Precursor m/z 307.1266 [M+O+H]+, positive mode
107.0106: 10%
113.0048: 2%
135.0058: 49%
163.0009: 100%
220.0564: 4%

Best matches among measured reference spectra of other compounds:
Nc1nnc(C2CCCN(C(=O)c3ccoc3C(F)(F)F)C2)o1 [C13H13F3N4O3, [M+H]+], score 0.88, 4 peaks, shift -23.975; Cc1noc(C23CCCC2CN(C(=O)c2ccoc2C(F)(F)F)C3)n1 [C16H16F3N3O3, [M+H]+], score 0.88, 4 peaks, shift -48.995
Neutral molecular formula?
C13H17F3N2O2
Formula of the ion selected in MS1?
C13H18F3N2O3+
Main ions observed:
163.0009 C6H2F3O2+; 135.0058 C5H2F3O+; 107.0106 C4H2F3+
Suggested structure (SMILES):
CN(CCN1CCCC1)C(=O)c1ccoc1C(F)(F)F
Exam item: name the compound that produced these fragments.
N-methyl-N-[2-(pyrrolidin-1-yl)ethyl]-2-(trifluoromethyl)furan-3-carboxamide
Which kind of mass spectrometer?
Bruker timsTOF Pro 2
Collision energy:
60 eV
CCS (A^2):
160.1
